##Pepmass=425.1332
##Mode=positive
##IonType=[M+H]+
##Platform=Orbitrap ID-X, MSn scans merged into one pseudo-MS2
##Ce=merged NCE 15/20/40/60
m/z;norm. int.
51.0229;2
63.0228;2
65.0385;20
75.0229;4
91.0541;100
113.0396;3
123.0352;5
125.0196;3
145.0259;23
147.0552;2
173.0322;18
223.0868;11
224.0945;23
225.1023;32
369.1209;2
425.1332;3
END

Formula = C21H15F3N6O
Diagnostic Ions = 91.0541 = benzyl/tropylium
Smiles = O=C(c1nnn(-c2ccc(C(F)(F)F)cc2)n1)N(Cc1ccccc1)c1ccccn1
